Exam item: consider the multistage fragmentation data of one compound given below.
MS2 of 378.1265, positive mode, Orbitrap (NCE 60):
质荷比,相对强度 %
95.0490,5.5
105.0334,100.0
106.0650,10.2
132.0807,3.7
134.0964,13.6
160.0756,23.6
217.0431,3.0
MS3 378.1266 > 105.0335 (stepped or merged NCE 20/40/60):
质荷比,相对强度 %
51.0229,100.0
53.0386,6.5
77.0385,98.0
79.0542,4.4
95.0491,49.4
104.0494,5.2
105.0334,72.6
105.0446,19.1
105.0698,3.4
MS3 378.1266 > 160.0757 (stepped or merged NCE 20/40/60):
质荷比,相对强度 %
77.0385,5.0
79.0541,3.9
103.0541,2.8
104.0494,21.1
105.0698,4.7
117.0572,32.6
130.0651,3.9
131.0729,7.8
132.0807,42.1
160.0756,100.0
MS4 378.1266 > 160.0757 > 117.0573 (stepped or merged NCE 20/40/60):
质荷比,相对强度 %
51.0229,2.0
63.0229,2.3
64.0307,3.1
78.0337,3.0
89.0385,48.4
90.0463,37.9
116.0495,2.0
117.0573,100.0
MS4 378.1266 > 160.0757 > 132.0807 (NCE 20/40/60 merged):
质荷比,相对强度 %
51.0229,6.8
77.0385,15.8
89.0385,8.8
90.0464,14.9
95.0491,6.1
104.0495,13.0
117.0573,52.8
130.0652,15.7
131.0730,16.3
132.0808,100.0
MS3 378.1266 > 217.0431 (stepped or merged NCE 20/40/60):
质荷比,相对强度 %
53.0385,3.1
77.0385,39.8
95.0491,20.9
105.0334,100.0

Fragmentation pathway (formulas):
C21H20N3O2S+ -(C14H15N3OS)-> C7H5O+
C21H20N3O2S+ -(C11H10N2OS)-> C10H10NO+ -(C2H3O)-> C8H7N+
C21H20N3O2S+ -(C11H10N2OS)-> C10H10NO+ -(CO)-> C9H10N+
C21H20N3O2S+ -(C10H11NO)-> C11H9N2OS+
adduct: [M+H]+
formula: C21H19N3O2S
smiles: O=C(Nc1nc(CC(=O)N2CCCc3ccccc32)cs1)c1ccccc1
